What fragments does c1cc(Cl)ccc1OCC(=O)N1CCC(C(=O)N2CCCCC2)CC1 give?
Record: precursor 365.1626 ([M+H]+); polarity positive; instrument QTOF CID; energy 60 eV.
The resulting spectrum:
m/z 77.039 <34> 84.081 <64> 86.097 <100> 94.066 <97> 111.001 <83> 113.016 <34> 141.011 <49> 152.072 <41>
Collision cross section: 187.8
